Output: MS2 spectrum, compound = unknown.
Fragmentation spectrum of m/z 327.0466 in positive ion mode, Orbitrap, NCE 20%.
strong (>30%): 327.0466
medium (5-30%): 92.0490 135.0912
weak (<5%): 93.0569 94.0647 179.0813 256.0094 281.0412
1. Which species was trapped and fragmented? [M+H]+
2. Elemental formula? C13H14N2O4S2
3. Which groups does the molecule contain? carboxylic acid, sulfonamide, pyridine, thiophene
4. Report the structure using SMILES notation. CC(C(=O)O)N(Cc1cccnc1)S(=O)(=O)c1ccsc1
